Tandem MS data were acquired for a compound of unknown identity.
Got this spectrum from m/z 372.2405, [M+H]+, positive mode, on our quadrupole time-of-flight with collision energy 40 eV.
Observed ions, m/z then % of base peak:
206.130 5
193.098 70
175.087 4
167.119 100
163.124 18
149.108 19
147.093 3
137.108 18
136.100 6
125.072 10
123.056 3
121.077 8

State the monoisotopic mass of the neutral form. 371.2321. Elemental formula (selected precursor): C20H30N5O2+. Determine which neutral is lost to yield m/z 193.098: C10H17N3. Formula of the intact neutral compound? C20H29N5O2. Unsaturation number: 9. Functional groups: amide, pyrrolidine, imidazole, pyrazole. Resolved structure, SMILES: C(C)n1ccnc1C1OCCC1C(=O)N1CCCC1c1c(C)nn(C)c1C.
